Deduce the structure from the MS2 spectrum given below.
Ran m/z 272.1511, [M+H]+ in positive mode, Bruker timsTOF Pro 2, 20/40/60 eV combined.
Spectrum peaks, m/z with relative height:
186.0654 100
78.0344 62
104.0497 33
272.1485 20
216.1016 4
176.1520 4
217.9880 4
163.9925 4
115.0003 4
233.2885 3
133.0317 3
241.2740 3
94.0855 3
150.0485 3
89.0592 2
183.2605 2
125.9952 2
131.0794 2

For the [M+H]+ case the neutral comes to 272.1511 - 1.0073 = 271.1438 Da.
14 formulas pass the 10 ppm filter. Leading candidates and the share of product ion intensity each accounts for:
C14H17N5O +1.9 ppm, 87%
C11H18FN5O2 -2.3 ppm, 47%
C12H22N3O2P -4.2 ppm, 46%
C8H22ClN5O3 +10.0 ppm, 45%
Fragment-based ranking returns C14H17N5O; error = +1.9 ppm, RDBE = 9.
Peak-by-peak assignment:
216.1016 C11H12N4O+, loss of C3H6N
186.0654 C10H8N3O+, loss of C4H10N2
104.0497 C7H6N+, loss of C7H12N4O
78.0344 C5H4N+, loss of C9H14N4O
Fragment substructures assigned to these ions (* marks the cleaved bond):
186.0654 *C(=O)c1ccc(-n2cncn2)c(C)c1
The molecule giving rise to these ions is Cc1cc(C(=O)N2CCC(N)C2)ccc1-n1cncn1 (C14H17N5O).
This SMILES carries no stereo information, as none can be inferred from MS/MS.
